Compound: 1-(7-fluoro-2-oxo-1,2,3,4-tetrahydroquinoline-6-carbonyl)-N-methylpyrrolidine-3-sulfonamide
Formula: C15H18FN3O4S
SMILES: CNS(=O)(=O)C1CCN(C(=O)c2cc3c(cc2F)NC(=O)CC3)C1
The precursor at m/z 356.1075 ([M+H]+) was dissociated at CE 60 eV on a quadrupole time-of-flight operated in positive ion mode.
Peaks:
x = np.array([89.0384, 95.0288, 109.0450, 116.0497, 122.0403, 123.0244, 135.0484, 136.0562, 150.0354, 164.0512, 192.0462])
h = np.array([4, 4, 16, 9, 19, 3, 21, 86, 44, 64, 100])
annotation = ["C7H5+", "C6H4F+", "C7H6F+", "C8H6N+", "C7H5FN+", "C7H4FO+", "C5H11O2S+", "C8H7FN+", "C8H5FNO+", "C9H7FNO+", "C10H7FNO2+"]
CCS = 179.4
